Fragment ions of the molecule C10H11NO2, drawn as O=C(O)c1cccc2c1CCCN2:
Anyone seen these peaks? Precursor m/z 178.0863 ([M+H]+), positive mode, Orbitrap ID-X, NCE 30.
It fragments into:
150.0550   100 C8H8NO2+ | 178.0863   36 C10H12NO2+ | 160.0757   11 C10H10NO+ | 94.0651   8 C6H8N+ | 132.0808   5 C9H10N+ | 107.0000   3 | 106.0651   2 C7H8N+
